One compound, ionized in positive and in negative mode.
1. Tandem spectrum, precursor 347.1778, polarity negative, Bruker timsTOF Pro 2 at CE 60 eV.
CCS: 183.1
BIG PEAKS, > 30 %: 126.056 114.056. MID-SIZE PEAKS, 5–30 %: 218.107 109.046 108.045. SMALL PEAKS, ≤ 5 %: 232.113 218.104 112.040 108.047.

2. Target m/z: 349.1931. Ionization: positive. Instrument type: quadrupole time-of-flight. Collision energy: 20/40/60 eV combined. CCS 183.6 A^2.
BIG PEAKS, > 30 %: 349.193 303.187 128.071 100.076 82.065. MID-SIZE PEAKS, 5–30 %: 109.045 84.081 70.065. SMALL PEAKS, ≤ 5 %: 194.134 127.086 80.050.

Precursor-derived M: 348.1851 from 347.1778 as [M-H]-, 348.1858 from 349.1931 as [M+H]+.
FORMULA: C19H25FN2O3
FRAGMENTS: from the [M-H]- precursor, 126.056 C6H8NO2-; 114.056 C5H8NO2-; 112.040 C5H6NO2-; 109.046 C7H6F-; 108.045 C6H6NO-
SMILES: O=C(CN1CCCC1C(=O)O)NCC1(c2ccc(F)cc2)CCCC1
NAME: (2R)-1-[({[1-(4-fluorophenyl)cyclopentyl]methyl}carbamoyl)methyl]pyrrolidine-2-carboxylic acid
